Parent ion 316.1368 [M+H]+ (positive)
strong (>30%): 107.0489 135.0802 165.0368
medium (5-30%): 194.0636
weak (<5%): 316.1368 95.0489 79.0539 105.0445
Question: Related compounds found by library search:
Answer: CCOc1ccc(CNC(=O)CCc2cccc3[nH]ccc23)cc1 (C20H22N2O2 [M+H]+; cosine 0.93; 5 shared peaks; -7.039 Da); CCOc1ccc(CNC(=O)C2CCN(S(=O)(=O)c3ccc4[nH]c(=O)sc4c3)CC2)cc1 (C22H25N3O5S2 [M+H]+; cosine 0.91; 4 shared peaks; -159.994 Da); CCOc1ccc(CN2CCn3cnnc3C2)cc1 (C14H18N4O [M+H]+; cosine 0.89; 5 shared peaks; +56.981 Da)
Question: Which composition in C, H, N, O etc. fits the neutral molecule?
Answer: C18H21NO2S
Question: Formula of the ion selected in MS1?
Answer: C18H22NO2S+
Question: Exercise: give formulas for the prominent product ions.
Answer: 194.0636 C10H12NOS+; 165.0368 C9H9OS+; 135.0802 C9H11O+; 107.0489 C7H7O+
Question: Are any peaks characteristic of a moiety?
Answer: 107.0489 = hydroxybenzyl
Question: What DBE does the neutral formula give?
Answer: 9
Question: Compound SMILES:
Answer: c1cc(OCC)ccc1CNC(=O)c1cc2c(s1)CCCC2
Question: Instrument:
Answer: Orbitrap ID-X
Question: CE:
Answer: stepped or merged NCE 15/20/60
